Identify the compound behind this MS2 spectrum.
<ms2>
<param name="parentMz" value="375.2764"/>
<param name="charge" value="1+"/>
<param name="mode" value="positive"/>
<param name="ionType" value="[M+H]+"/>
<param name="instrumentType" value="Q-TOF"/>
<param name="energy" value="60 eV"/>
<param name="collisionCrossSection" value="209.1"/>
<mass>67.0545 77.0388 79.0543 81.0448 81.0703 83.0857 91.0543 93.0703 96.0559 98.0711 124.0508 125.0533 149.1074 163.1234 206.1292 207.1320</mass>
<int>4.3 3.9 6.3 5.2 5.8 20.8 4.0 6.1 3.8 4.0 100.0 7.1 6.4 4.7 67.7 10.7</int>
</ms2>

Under [M+H]+, neutral M equals 375.2764 - 1.0073 = 374.2691 Da.
10 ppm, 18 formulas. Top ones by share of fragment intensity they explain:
C21H34N4O2 +2.5 ppm, 92%
C14H31FN10O +6.7 ppm, 66%
C17H30N10 +9.7 ppm, 27%
Formula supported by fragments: C21H34N4O2, +2.5 ppm, RDBE 7.
Subformula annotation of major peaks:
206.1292 C11H16N3O+, loss of C10H19NO
149.1074 C9H13N2+, loss of C12H22N2O2
124.0508 C5H6N3O+, loss of C16H29NO
83.0857 C6H11+, loss of C15H24N4O2
79.0543 C6H7+, loss of C15H28N4O2
Substructure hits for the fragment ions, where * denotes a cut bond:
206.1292 *C(=O)Nc1cn(C)nc1C1CCCCC1
149.1074 *c1cn(*)nc1C1CCCCC1
124.0508 *C(=O)Nc1cn(C)nc1*
83.0857 *C1CCCCC1
Result: 3-(3-cyclohexyl-1-methyl-1H-pyrazol-4-yl)-1-{1-oxaspiro[5.5]undecan-4-yl}urea | C21H34N4O2 | n1c(C2CCCCC2)c(NC(=O)NC2CCOC3(CCCCC3)C2)cn1C
